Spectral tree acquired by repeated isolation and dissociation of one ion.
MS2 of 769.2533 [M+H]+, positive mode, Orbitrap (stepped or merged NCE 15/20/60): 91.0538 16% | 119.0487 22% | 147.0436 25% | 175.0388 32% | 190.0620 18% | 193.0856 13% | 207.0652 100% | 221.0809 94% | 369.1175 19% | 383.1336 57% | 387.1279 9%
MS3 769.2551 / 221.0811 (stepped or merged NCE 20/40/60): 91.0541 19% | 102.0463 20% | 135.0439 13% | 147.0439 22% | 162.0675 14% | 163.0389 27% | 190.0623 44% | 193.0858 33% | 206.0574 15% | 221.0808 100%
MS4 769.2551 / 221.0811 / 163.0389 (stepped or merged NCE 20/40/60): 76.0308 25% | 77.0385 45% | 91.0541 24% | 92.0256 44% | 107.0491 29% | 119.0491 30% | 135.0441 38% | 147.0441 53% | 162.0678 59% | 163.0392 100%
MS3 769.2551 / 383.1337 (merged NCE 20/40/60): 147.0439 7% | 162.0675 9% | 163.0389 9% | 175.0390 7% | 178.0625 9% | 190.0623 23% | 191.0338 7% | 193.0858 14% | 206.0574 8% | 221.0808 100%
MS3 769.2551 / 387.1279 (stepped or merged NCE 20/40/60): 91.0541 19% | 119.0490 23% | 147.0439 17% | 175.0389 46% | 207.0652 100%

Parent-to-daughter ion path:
C35H45O19+, minus C23H32O15 gives C12H13O4+, minus C3H6O gives C9H7O3+
C35H45O19+, minus C17H22O10 gives C18H23O9+
C35H45O19+, minus C18H22O9 gives C17H23O10+
Formula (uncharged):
C35H44O19
Candidate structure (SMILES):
COc1cc(C=CC(=O)OCC2OC(OC3(CO)OC(CO)C(O)C3OC(=O)C=Cc3cc(OC)c(OC)c(OC)c3)C(O)C(O)C2O)cc(OC)c1O
Can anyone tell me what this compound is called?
Tenuifoliside C
